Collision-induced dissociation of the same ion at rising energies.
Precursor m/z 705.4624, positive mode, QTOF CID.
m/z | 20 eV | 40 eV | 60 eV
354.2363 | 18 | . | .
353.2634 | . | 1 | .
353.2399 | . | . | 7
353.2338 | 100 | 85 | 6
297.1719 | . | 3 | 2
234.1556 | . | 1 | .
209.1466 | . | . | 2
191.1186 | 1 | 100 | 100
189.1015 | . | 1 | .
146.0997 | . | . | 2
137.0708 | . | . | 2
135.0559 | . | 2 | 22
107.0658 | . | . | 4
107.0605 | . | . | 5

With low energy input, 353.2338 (C21H29N4O+) is the prominent product ion; with high energy input, 191.1186 (C11H15N2O+) is.
1. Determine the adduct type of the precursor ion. [2M+H]+
2. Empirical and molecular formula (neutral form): C21H28N4O
3. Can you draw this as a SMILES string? CCC(C)n1ncc(C(=O)N2CCN(C)c3ccccc3C2)c1C1CC1
